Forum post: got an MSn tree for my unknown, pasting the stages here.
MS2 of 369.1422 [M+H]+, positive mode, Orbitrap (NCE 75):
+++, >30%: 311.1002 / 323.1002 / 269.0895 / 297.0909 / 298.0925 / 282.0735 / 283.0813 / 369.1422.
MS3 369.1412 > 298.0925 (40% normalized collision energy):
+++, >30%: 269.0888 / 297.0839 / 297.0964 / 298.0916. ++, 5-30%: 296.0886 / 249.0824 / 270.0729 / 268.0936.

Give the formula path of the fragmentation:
C21H19F2N2O2+ -(C4H7O)-> C17H12F2N2O+
formula	C21H18F2N2O2
smiles	Oc1c(F)cc(-c2cnccc2-c2ccc(N3CCOCC3)cc2)cc1F
